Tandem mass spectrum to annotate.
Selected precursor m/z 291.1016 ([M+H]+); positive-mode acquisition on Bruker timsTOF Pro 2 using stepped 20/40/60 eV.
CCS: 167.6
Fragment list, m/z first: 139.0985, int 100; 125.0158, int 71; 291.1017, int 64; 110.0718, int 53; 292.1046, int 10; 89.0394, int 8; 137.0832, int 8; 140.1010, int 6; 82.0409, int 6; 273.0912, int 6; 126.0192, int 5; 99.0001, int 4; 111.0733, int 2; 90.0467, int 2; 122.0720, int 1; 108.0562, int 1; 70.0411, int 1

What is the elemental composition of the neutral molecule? C14H15ClN4O. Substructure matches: amide; benzene ring; pyrrolidine; aryl chloride. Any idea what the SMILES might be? O=C(Cc1ccc(Cl)cc1)N1CCC(c2nnc[nH]2)C1.
